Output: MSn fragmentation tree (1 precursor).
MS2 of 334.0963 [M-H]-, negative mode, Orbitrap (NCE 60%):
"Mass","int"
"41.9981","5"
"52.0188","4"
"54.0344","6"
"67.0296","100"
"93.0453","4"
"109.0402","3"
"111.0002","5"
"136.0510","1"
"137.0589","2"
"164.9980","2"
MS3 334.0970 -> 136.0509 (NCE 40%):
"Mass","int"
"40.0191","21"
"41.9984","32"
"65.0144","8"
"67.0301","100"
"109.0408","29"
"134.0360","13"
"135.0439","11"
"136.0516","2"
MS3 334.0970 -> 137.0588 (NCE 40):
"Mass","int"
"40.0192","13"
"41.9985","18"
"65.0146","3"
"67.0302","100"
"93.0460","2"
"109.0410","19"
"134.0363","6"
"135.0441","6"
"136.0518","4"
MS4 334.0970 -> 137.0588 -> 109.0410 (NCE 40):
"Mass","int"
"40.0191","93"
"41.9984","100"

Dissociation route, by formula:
C16H17ClN3O3- -(C10H11ClO2)-> C6H6N3O-
C16H17ClN3O3- -(C10H10ClO2)-> C6H7N3O- -(CH2N)-> C5H5N2O-
Elemental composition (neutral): C16H18ClN3O3. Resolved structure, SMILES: CCC(NC(=O)C(C)n1cccn1)(C(=O)O)c1ccc(Cl)cc1. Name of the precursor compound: 2-(4-chlorophenyl)-2-[2-(1H-pyrazol-1-yl)propanamido]butanoic acid.
